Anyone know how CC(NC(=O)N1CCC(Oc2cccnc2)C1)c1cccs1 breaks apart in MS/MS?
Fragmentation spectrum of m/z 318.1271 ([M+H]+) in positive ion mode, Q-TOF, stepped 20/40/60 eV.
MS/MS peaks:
s, >30%:
96.0452 [C5H6NO+] / 111.0272 [C6H7S+] / 208.1085 [C10H14N3O2+]
m, 5-30%:
77.0389 / 120.0453 [C7H6NO+] / 163.0510 [C8H7N2O2+] / 191.0820 [C10H11N2O2+] / 234.1240 [C12H16N3O2+]
w, <5%:
67.0546 / 70.0656 [C4H8N+] / 78.0343 [C5H4N+] / 113.0234 / 113.0714 [C5H9N2O+] / 133.0530 [C8H7NO+]
CCS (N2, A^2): 163.9
